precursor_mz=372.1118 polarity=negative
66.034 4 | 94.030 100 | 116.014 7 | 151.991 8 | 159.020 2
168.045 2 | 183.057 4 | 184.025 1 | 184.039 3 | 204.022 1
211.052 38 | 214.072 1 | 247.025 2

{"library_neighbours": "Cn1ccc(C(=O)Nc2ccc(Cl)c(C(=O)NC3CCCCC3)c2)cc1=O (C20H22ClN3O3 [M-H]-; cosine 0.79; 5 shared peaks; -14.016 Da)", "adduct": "[M-H]-", "candidate_formulas": "C19H20ClN3O3 (-0.7 ppm), C18H12FN9 (-2.4 ppm), C20H15F4N3 (-3.0 ppm), C13H24FNO8S (-4.3 ppm); 100 CHNOPSFCl formulas within 10 ppm", "formula": "C19H20ClN3O3", "groups": "amide; benzene ring; pyridine; aryl chloride", "smiles": "C1CCCC(NC(=O)c2cc(NC(=O)c3cc[nH]c(=O)c3)ccc2Cl)C1", "name": "N-[4-chloro-3-(cyclohexylcarbamoyl)phenyl]-2-oxo-1,2-dihydropyridine-4-carboxamide", "instrument": "Bruker timsTOF Pro 2", "collision_energy": "60 eV", "ccs": "198.0"}
